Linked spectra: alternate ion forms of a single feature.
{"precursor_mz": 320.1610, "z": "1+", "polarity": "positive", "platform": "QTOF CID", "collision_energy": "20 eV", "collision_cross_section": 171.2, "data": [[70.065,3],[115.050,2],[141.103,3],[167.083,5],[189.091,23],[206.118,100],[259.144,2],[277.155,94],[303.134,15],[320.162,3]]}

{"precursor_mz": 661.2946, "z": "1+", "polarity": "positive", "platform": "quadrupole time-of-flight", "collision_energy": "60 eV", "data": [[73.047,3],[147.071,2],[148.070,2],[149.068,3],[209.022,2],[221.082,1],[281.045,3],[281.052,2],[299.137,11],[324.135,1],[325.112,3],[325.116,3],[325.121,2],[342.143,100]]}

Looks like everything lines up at 319.1537 from 320.1610 as [M+H]+; 319.1527 from 661.2946 as [2M+Na]+ neutral.
What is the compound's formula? C16H21N3O4
Identify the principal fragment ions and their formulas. from the [M+H]+ precursor, 303.134 C16H19N2O4+, 277.155 C15H21N2O3+, 206.118 C12H16NO2+, 189.091 C12H13O2+, 167.083 C8H11N2O2+
Tentative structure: CC(NC(N)=O)C(=O)N1CCCC1c1cccc2c1OCCO2
